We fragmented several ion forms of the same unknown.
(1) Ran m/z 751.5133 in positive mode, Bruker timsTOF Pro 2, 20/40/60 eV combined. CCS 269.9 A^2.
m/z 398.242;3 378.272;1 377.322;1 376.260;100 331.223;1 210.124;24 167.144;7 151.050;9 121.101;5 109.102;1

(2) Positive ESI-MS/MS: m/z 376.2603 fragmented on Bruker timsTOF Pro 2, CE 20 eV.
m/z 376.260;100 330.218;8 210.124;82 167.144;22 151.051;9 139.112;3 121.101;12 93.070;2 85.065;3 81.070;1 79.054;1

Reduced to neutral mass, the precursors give 375.2530 from 751.5133 as [2M+H]+, 375.2530 from 376.2603 as [M+H]+.
Question: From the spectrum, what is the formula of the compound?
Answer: C21H33N3O3
Question: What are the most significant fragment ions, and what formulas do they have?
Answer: from the [M+H]+ precursor, 330.218 C19H28N3O2+; 210.124 C10H16N3O2+; 167.144 C11H19O+; 151.051 C7H7N2O2+; 121.101 C9H13+
Question: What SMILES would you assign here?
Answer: CCCN(C(=O)c1cn2c(n1)COCC2)C1CC(OCC)C12CCCCC2
Question: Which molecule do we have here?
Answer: N-{3-ethoxyspiro[3.5]nonan-1-yl}-N-propyl-5H,6H,8H-imidazo[2,1-c][1,4]oxazine-2-carboxamide
